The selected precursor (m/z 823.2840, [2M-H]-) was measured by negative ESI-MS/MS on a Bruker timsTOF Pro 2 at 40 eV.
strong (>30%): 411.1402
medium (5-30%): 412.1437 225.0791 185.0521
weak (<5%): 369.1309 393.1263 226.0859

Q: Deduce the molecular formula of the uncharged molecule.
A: C20H18F2N6O2
Q: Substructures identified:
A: amide, nitrile, benzene ring, pyrazole, pyrimidine, aryl fluoride
Q: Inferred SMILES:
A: CC(=O)Nc1cc(F)c(F)cc1NC(=O)CCc1c(C)nc2c(C#N)cnn2c1C
